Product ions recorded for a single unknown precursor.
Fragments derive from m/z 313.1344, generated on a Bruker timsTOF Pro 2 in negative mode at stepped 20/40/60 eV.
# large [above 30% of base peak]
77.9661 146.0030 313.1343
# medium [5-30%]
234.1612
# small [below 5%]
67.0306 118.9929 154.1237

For [M-H]- the neutral molecule weighs 313.1344 + 1.0073 = 314.1417.
formula_candidates=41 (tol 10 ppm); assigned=C13H22N4O3S; error=+1.3 ppm; rdbe=5
Can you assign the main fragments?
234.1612 C13H20N3O-, loss of HNO2S
146.0030 C3H4N3O2S-, loss of C10H17NO
77.9661 NO2S-, loss of C13H21N3O
67.0306 C3H3N2-, loss of C10H18N2O3S
Cleavage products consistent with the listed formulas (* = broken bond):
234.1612 *c1cnn(CCC(=O)NC2CCCC(C)C2)c1
146.0030 *n1cc(S(N)(=O)=O)cn1
77.9661 *S(N)(=O)=O
67.0306 *c1cnn(*)c1
Formula C13H22N4O3S - structure n1cc(S(N)(=O)=O)cn1CCC(=O)NC1CCCC(C)C1.
